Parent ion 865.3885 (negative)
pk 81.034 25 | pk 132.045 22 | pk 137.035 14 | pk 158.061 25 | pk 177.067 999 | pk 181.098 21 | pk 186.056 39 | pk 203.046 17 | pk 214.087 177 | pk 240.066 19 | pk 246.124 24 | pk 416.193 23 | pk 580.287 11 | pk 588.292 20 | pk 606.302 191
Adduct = [M-H]-
Formula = C45H54N8O10
Rdbe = 23
Groups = lactone; amide; lactam; ketone; aniline nitrogen; benzene ring; pyridine
Smiles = CCC1NC(=O)C(NC(=O)c2ncccc2O)C(C)OC(=O)C(c2ccccc2)NC(=O)C2CC(=O)CCN2C(=O)C(Cc2ccc(N(C)C)cc2)N(C)C(=O)C2CCCN2C1=O
Name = Pristinamycin IA
Main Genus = Streptomyces
Instrument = Orbitrap ID-X
Collision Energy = NCE 30
